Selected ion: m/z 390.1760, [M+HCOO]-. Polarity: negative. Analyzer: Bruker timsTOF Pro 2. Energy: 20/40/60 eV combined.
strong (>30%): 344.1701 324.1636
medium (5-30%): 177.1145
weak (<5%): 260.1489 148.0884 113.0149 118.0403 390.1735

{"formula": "C15H22F3N5O", "rdbe": "6", "smiles": "CC(C(=O)N1CCC(Nc2cccnn2)CC1)N(C)CC(F)(F)F"}
